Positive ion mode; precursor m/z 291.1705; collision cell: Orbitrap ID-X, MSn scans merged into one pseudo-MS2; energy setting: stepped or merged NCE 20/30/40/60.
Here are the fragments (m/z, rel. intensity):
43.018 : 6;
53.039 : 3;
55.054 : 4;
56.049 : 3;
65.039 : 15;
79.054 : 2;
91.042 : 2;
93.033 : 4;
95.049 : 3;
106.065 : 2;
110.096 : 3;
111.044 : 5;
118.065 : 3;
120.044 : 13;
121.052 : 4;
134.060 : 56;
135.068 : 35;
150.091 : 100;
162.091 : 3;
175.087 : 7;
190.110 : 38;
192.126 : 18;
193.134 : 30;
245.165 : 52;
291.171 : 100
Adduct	[M+H]+
Neutral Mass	290.1630
Candidate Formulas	C16H22N2O3 (+0.6 ppm), C14H24F2N2S (+1.4 ppm), C13H23FN2O4 (-3.3 ppm), C11H23ClN6O (+3.6 ppm), C10H23N6O2P (+4.2 ppm); 6 CHNOPSFCl formulas within 5 ppm
Formula	C16H22N2O3
Fragments	245.165 C15H21N2O+; 190.110 C11H14N2O+; 150.091 C9H12NO+; 135.068 C8H9NO+; 134.060 C8H8NO+
Groups	carboxylic acid; methoxy; tertiary amine; aniline nitrogen; benzene ring; piperazine
Smiles	COc1ccccc1N1CCN(C(C(=O)O)C2CC2)CC1
